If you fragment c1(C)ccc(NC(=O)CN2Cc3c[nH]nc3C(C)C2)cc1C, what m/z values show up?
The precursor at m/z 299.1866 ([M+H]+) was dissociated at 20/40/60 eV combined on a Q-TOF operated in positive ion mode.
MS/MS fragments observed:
strong (>30%): 150.103 299.187
medium (5-30%): 121.077 138.104 134.097 107.062 109.077 94.066
